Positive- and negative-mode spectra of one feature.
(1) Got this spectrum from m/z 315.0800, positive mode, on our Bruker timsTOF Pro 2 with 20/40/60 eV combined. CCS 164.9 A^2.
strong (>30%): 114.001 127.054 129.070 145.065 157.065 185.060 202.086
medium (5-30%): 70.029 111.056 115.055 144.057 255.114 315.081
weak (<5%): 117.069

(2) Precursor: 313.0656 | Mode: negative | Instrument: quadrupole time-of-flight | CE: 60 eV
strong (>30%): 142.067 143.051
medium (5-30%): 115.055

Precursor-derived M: 314.0727 from 315.0800 as [M+H]+, 314.0729 from 313.0656 as [M-H]-.
Identify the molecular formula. C16H14N2O3S. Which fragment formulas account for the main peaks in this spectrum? from the [M-H]- precursor, 143.051 C10H7O-, 115.055 C9H7-. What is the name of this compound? 2-(naphthalen-2-yloxy)-N-[(2-oxo-2,3-dihydro-1,3-thiazol-4-yl)methyl]acetamide. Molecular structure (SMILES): O=C(COc1ccc2ccccc2c1)NCc1csc(=O)[nH]1.
